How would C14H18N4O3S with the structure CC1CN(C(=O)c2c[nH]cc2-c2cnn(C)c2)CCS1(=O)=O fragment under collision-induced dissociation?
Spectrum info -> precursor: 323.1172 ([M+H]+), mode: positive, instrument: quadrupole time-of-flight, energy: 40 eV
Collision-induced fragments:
strong (>30%): 174.0668 [C9H8N3O+]
medium (5-30%): 119.0609 [C7H7N2+] 133.0402 [C7H5N2O+] 146.0717 [C8H8N3+] 159.0433
Ion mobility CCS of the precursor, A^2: 172.0
